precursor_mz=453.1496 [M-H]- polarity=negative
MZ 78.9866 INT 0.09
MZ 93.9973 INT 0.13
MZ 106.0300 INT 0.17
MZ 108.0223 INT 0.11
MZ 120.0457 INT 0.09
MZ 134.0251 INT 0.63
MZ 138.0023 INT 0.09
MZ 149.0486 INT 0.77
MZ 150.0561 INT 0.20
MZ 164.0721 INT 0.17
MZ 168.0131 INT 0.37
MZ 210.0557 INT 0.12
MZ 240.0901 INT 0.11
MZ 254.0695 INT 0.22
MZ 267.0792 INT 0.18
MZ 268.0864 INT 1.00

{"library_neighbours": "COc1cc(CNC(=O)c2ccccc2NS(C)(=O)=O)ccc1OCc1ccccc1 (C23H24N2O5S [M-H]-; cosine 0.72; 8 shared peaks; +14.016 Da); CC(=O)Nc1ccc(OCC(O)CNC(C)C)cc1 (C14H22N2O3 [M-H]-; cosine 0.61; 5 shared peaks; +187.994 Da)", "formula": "C24H26N2O5S", "smiles": "COc1cc(CN(C)C(=O)c2ccccc2NS(C)(=O)=O)ccc1OCc1ccccc1", "instrument": "Bruker timsTOF Pro 2", "collision_energy": "60 eV", "ccs": "206.1"}
